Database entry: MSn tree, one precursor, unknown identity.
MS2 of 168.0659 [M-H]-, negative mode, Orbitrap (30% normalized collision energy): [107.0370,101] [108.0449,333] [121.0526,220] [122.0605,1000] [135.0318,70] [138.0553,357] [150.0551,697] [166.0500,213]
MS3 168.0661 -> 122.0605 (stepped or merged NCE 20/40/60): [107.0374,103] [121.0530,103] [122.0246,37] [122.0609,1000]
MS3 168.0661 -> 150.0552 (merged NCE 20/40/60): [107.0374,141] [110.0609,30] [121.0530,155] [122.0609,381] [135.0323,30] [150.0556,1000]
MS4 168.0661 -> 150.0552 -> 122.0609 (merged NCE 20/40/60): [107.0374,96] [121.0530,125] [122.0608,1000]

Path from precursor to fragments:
C8H10NO3- -(CH2O2)-> C7H8NO-
C8H10NO3- -(H2O)-> C8H8NO2- -(CO)-> C7H8NO-
- Write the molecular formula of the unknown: C8H11NO3
- What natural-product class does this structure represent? Alkaloids; Nicotinic acid alkaloids; Pyridine alkaloids
- What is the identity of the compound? pyridoxine
- Proposed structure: Cc1ncc(CO)c(CO)c1O
